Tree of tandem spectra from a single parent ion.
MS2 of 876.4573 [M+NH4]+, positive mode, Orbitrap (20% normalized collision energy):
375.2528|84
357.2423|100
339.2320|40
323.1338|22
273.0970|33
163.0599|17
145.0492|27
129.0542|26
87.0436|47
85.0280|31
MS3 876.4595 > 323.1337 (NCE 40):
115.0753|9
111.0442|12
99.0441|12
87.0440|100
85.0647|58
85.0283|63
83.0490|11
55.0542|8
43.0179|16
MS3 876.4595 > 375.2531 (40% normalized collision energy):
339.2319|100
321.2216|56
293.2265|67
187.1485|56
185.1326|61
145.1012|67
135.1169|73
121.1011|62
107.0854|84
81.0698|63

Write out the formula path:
C42H70NO18+ -(C29H47NO9)-> C13H23O9+
C42H70NO18+ -(C19H35NO14)-> C23H35O4+
1. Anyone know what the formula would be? C42H66O18
2. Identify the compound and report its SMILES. COC1CC(OC2CCC3(C)C(CCC4C3CCC3(C)C(C5=CC(=O)OC5)C(O)CC43O)C2)OC(C)C1OC1OC(COC2OC(CO)C(O)C(O)C2O)C(O)C(O)C1O
